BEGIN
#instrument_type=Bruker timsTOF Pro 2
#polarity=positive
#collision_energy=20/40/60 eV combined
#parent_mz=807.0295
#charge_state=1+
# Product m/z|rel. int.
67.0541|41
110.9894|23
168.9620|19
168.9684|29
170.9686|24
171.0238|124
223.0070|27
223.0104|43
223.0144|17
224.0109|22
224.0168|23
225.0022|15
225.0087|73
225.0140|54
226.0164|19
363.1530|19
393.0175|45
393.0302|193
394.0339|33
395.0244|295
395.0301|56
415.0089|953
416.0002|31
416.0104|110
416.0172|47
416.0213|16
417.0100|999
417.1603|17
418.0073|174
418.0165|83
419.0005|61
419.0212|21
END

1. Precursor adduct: [2M+Na]+
2. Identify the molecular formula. C17H17BrN2O2S
3. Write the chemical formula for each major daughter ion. 415.0089 C17H17BrN2NaO2S+, 67.0541 C5H7+
4. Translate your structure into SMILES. NC(=O)c1csc(C(=O)NC(c2ccc(Br)cc2)C2CCC2)c1
